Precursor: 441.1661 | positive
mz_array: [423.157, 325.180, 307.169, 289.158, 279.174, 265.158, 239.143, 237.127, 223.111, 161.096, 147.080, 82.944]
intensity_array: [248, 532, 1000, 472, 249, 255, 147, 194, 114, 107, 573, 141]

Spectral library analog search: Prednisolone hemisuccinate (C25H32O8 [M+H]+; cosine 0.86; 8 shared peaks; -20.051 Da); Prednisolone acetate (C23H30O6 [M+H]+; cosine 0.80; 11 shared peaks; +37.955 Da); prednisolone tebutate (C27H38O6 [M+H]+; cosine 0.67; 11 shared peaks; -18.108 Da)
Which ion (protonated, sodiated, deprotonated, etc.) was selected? [M+H]+
Formula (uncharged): C21H29O8P
Which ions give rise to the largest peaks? 325.180 C21H25O3+; 307.169 C21H23O2+; 147.080 C10H11O+
Which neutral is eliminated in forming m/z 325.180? H5O5P
Suggested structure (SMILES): CC12C=CC(=O)C=C1CCC1C2C(O)CC2(C)C1CCC2(O)C(=O)COP(=O)(O)O
Proper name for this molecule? Prednisolone phosphate
Instrument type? Orbitrap ID-X
Collision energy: NCE 15%
